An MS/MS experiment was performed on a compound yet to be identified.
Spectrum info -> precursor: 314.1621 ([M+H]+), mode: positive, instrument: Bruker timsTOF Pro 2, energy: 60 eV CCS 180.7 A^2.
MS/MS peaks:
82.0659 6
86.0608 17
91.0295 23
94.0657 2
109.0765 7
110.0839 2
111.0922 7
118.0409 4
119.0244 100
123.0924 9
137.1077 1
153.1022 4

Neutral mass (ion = [M+H]+): 314.1621 - 1.0073 = 313.1548 Da.
Formula: C16H19N5O2, +3.0 ppm, RDBE 10 (one of 27 candidates at 10 ppm).
Assign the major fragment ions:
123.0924 C7H11N2+, loss of C9H9N3O2
119.0244 C6H3N2O+, loss of C10H17N3O
111.0922 C6H11N2+, loss of C10H9N3O2
91.0295 C5H3N2+, loss of C11H17N3O2
86.0608 C4H8NO+, loss of C12H12N4O
So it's Cc1nn(C)c(C)c1C1COCCN1C(=O)c1c[nH]c(C#N)c1, which fits C16H19N5O2.
